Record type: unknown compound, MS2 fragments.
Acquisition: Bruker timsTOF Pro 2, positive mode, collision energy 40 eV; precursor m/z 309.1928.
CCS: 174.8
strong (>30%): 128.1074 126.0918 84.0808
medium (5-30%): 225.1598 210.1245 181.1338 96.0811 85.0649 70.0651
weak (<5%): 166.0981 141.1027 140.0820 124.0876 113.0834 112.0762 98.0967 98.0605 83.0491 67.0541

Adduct [M+H]+ -> M = 309.1928 - 1.0073 = 308.1855 Da
Filtering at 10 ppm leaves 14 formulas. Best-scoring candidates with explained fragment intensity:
C15H24N4O3 +2.2 ppm, 100%
C13H29N2O4P -3.1 ppm, 95%
C9H25N8O2P +5.6 ppm, 98%
C13H21FN8 -5.8 ppm, 96%
Fragment-based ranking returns C15H24N4O3; error = +2.2 ppm, RDBE = 6.
Going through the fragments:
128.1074 C7H14NO+, loss of C8H11N3O2
126.0918 C7H12NO+, loss of C8H13N3O2
96.0811 C6H10N+, loss of C9H15N3O3
85.0649 C5H9O+, loss of C10H16N4O2
84.0808 C5H10N+, loss of C10H15N3O3
Annotation: Cc1nc(CN(CC(=O)N2CCCC2)CC2CCCO2)no1, C15H24N4O3
